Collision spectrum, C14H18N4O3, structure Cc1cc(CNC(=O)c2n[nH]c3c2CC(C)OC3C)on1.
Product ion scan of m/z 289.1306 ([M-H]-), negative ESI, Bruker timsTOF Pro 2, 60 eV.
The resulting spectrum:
107.061=999 [C6H7N2-] 132.057=187 [C7H6N3-] 131.060=116 [C8H7N2-] 96.011=78 149.071=58 [C8H9N2O-]
90.035=35 [C6H4N-] 162.073=30 80.050=29 [C5H6N-] 132.053=29 105.044=29
133.080=27 109.041=25 [C5H5N2O-]
CCS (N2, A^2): 174.7
